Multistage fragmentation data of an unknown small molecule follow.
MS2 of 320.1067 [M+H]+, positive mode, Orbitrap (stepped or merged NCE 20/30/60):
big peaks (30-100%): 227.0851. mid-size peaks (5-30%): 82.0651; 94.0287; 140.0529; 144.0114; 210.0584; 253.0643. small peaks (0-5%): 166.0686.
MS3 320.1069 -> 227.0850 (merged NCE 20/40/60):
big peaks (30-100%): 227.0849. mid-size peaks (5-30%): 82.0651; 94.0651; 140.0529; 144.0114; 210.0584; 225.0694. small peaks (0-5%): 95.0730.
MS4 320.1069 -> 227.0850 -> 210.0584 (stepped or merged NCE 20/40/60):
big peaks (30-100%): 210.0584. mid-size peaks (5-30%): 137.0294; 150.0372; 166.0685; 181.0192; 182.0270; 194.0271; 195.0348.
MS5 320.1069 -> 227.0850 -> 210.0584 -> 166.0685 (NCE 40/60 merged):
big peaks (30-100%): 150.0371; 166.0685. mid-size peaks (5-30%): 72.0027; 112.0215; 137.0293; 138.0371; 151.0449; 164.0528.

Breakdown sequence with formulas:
C15H18N3O3S+ -(C5H3NO)-> C10H15N2O2S+ -(H3N)-> C10H12NO2S+ -(CO2)-> C9H12NS+
1. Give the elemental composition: C15H17N3O3S
2. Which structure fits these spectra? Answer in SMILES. c1c[nH]c(C(=O)N2CCC(c3nc(C)c(C(=O)O)s3)CC2)c1
3. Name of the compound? 4-methyl-2-[1-(1H-pyrrole-2-carbonyl)piperidin-4-yl]-1,3-thiazole-5-carboxylic acid
